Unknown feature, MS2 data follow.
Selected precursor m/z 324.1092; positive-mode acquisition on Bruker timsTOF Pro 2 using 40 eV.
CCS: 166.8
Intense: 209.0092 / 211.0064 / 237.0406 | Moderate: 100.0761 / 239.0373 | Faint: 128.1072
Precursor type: [M+H]+. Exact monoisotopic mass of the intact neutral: 323.1012. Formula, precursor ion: C13H18ClF3N3O+. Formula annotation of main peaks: 237.0406 C9H9ClF3N2+; 209.0092 C7H5ClF3N2+; 100.0761 C5H10NO+. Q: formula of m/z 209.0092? C7H5ClF3N2+. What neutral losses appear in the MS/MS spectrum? C4H9NO (morpholine) to 237.0406. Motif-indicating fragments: 100.0761 = methylene-morpholinium. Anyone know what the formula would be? C13H17ClF3N3O. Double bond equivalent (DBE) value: 5. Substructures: tertiary amine; pyridine; morpholine; trifluoromethyl; aryl chloride. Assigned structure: FC(F)(F)c1cnc(NCCCN2CCOCC2)c(Cl)c1.
